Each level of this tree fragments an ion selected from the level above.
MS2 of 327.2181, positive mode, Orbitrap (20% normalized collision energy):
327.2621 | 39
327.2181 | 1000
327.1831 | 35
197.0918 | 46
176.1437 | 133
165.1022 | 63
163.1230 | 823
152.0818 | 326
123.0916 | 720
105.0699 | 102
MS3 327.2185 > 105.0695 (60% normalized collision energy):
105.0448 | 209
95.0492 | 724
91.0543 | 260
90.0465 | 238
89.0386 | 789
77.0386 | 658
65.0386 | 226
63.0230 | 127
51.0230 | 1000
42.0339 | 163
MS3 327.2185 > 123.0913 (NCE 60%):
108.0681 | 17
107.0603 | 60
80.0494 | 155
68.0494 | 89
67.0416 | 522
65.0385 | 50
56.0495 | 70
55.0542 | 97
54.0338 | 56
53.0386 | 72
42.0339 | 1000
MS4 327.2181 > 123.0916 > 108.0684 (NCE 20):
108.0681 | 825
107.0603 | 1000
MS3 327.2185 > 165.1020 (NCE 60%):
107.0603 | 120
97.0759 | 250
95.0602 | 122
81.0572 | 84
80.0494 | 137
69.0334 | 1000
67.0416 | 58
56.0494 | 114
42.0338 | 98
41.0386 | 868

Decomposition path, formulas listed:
C19H27N4O+ -(C11H18N4O)-> C8H9+
C19H27N4O+ -(C12H16N2O)-> C7H11N2+ -(CH3)-> C6H8N2+
C19H27N4O+ -(C10H14N2)-> C9H13N2O+
- Precursor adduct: [M+H]+
- Neutral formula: C19H26N4O
- 2D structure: Cc1n[nH]c(C)c1C(C)CC(=O)N1CCN(c2ccccc2)CC1
